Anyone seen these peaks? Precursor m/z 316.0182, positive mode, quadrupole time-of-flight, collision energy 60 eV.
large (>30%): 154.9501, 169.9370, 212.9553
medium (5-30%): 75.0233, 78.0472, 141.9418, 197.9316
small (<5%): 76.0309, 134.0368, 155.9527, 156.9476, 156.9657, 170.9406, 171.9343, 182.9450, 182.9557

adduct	[M+H]+
formula	C12H14BrNO4
name	4-[(4-bromo-2-methoxyphenyl)formamido]butanoic acid
smiles	COc1cc(Br)ccc1C(=O)NCCCC(=O)O
